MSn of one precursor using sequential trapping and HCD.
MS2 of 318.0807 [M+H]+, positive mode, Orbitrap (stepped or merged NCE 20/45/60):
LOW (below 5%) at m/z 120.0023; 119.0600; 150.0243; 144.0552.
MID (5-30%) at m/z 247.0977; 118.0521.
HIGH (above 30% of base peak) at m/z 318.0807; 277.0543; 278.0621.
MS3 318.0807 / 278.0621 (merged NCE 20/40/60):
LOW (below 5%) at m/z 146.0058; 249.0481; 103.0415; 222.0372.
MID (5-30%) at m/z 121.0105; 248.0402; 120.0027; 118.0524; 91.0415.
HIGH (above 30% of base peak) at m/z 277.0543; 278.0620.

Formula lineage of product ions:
C17H12N5S+, minus C2H2N gives C15H10N4S+
What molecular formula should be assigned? C17H11N5S. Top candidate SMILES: N#CCSc1nc2ccccc2c2nc(-c3ccccc3)nn12.
